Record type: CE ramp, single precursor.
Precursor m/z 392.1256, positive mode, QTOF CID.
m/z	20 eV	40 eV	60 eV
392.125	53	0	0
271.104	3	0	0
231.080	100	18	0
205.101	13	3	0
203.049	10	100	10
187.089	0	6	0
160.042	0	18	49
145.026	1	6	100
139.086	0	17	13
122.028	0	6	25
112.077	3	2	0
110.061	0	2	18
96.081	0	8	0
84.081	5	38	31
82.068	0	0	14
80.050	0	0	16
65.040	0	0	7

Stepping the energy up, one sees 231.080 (C9H15N2O3S+) lose its lead to 145.026 (C7H4F3+).
adduct: [M+H]+
fragments: 231.080 C9H15N2O3S+; 205.101 C8H17N2O2S+; 160.042 C6H10NO2S+; 145.026 C7H4F3+; 139.086 C7H11N2O+; 122.028 C3H8NO2S+; 84.081 C5H10N+; 80.050 C5H6N+
formula: C16H20F3N3O3S
smiles: O=C(NCc1c(F)cc(F)cc1F)N1CCC(N2CCCS2(=O)=O)CC1
name: 4-(1,1-dioxo-1lambda6,2-thiazolidin-2-yl)-N-[(2,4,6-trifluorophenyl)methyl]piperidine-1-carboxamide
